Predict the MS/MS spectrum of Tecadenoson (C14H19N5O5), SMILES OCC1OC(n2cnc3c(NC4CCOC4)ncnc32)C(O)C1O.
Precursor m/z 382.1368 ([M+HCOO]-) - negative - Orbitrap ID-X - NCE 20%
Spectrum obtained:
336.130 35
204.089 100
44.998 20
